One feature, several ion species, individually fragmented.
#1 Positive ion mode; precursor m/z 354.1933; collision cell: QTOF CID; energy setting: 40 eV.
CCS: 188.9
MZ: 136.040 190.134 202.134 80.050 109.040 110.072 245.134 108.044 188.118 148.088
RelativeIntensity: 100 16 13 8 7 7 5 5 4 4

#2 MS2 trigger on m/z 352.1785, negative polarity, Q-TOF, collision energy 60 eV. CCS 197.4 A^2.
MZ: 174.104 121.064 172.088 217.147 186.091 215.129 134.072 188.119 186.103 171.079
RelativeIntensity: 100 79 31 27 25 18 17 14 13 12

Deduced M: 353.1860 from 354.1933 as [M+H]+; 353.1858 from 352.1785 as [M-H]-.
{"formula": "C19H23N5O2", "fragments": "from the [M-H]- precursor, 217.147 C12H17N4-; 215.129 C12H15N4-; 174.104 C10H12N3-; 172.088 C10H10N3-; 121.064 C8H9O-", "smiles": "O=C(c1coc(C2CC2)n1)N1CC(c2nc(C3CC3)n[nH]2)C(C2CC2)C1"}
